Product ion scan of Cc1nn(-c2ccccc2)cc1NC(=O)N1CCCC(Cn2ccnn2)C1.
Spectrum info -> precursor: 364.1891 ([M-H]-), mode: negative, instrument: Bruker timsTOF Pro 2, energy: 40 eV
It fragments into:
68.0250 = 12 C2H2N3-
102.0342 = 2
131.0627 = 4 C8H7N2-
137.1092 = 3 C8H13N2-
157.0408 = 100
172.0880 = 6 C10H10N3-
198.0676 = 18 C11H8N3O-
200.0835 = 2 C11H10N3O-
227.0934 = 2 C12H11N4O-
295.1563 = 3 C17H19N4O-
364.1886 = 2 C19H22N7O-
Collision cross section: 205.1
